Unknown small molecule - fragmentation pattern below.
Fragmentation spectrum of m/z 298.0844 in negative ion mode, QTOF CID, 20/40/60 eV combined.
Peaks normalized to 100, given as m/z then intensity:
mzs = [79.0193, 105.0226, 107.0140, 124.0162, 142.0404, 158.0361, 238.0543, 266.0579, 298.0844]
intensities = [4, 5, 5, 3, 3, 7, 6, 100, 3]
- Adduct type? [M-H]-
- MolecularFormula: C15H13N3O4
- Can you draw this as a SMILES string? COC(=O)Cc1occc1C(=O)Nc1ccc2[nH]ncc2c1
